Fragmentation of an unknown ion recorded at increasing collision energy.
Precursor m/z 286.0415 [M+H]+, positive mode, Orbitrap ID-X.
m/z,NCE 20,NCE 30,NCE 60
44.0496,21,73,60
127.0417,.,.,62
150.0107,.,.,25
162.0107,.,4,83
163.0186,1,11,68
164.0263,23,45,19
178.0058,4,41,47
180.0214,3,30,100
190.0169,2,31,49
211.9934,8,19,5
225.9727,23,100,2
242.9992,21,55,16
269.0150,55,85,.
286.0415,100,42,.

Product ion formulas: 269.0150 C11H10ClN2O2S+; 242.9992 C9H8ClN2O2S+; 225.9727 C9H5ClNO2S+; 164.0263 C9H7ClN+; 163.0186 C9H6ClN+; 162.0107 C9H5ClN+; 127.0417 C9H5N+; 44.0496 C2H6N+. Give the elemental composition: C11H12ClN3O2S. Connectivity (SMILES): NCCNS(=O)(=O)c1ccc(Cl)c2ccncc12.
